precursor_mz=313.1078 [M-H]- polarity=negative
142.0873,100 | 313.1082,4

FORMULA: C13H19ClN4O3
PRECURSOR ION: C13H18ClN4O3-
SMILES: CC1CC(C(=O)O)CN(C(=O)NCc2nn(C)cc2Cl)C1
INSTRUMENT: Bruker timsTOF Pro 2
COLLISION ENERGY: stepped 20/40/60 eV
CCS: 170.5
